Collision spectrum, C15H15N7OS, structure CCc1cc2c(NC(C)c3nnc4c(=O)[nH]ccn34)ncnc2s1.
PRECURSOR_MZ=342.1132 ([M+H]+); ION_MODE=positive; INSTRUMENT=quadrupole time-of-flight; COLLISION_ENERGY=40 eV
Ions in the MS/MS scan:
82.041	26
137.046	43	C5H5N4O+
163.033	32	C8H7N2S+
163.062	61	C7H7N4O+
164.040	27	C8H8N2S+
165.039	22
179.064	149
180.060	113	C8H10N3S+
191.052	63
206.075	999	C10H12N3S+
